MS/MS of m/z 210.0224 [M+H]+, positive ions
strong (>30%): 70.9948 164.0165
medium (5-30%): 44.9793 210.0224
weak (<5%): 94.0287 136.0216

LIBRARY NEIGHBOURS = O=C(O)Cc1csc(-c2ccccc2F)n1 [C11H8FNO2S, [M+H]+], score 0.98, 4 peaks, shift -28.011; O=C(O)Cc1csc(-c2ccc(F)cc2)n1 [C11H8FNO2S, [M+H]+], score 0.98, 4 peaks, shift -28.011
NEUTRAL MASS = 209.0147
FORMULA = C9H7NO3S
SMILES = O=C(O)Cc1csc(-c2ccco2)n1
INSTRUMENT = Orbitrap ID-X, MSn scans merged into one pseudo-MS2
COLLISION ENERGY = NCE 20/30/40/60 merged
